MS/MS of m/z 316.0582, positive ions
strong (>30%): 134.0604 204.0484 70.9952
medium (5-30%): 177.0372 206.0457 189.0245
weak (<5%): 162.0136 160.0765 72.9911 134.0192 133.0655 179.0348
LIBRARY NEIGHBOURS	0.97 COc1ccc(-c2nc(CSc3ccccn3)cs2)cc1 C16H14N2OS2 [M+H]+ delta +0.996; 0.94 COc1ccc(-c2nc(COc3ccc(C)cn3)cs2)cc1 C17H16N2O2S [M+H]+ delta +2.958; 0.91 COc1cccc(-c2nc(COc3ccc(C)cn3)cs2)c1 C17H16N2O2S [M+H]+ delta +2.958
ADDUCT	[M+H]+
NEUTRAL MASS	315.0500
FORMULA	C15H13N3OS2
GROUPS	methoxy, thioether, benzene ring, thiazole
SMILES	COc1ccc(-c2nc(CSc3cnccn3)cs2)cc1
INSTRUMENT	Bruker timsTOF Pro 2
COLLISION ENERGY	40 eV
CCS	168.8
